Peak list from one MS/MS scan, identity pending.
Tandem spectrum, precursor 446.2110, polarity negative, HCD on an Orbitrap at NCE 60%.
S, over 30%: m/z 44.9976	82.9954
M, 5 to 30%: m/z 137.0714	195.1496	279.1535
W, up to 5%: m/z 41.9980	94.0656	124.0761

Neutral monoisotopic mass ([M+HCOO]-): 446.2110 - 44.9982 = 401.2128 Da
Accurate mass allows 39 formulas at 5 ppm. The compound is C22H31N3O2S (-2.2 ppm, 9 rings plus double bonds).
So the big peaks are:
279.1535 C15H23N2OS-, loss of C8H9NO3
195.1496 C11H19N2O-, loss of C12H13NO3S
137.0714 C7H9N2O-, loss of C16H23NO3S
94.0656 C6H8N-, loss of C17H24N2O4S
82.9954 C4H3S-, loss of C19H29N3O4
Structural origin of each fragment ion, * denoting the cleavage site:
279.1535 *N1CCC(CC(=O)NC(c2cccs2)C(C)C)CC1
195.1496 *C(NC(=O)CC1CCN(*)CC1)C(C)C
137.0714 *N(*)C(=O)c1[nH]c(C)cc1C
94.0656 *c1[nH]c(C)cc1C
Our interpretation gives 2-[1-(3,5-DIMETHYL-1H-PYRROLE-2-CARBONYL)PIPERIDIN-4-YL]-N-[2-METHYL-1-(THIOPHEN-2-YL)PROPYL]ACETAMIDE (C22H31N3O2S): Cc1cc(C)c(C(=O)N2CCC(CC(=O)NC(c3cccs3)C(C)C)CC2)[nH]1
Likely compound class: N-acylpiperidines
